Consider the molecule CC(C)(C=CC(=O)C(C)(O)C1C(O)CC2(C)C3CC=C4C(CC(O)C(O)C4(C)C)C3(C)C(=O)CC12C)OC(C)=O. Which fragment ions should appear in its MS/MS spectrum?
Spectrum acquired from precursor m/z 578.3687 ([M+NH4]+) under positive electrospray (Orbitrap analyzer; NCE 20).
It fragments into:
m=137.096;h=13 "C9H13O+" / m=139.075;h=21 "C8H11O2+" / m=151.111;h=13 "C10H15O+" / m=327.231;h=9 "C22H31O2+" / m=333.206;h=9 "C20H29O4+" / m=447.289;h=10 "C30H39O3+" / m=465.300;h=24 "C30H41O4+" / m=483.310;h=100 "C30H43O5+" / m=501.321;h=53 "C30H45O6+"
